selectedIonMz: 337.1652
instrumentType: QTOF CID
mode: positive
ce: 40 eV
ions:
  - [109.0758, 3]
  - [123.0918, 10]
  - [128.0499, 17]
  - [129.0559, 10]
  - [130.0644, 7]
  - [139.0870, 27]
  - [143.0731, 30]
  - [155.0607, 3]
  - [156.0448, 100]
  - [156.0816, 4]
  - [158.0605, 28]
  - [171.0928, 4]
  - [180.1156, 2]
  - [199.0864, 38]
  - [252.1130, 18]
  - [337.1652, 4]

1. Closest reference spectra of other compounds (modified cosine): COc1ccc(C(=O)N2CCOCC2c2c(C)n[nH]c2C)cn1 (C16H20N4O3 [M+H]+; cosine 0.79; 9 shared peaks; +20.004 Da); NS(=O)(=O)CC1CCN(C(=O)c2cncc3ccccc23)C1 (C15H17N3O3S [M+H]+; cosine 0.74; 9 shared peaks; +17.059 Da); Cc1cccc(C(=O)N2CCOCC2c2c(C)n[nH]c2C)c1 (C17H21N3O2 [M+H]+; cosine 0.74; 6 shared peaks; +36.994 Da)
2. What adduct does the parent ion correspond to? [M+H]+
3. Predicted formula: C19H20N4O2
4. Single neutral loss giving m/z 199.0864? C7H10N2O
5. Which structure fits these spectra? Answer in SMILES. c12cccc(C(=O)N3CCOCC3c3c(C)n[nH]c3C)c1ccnc2
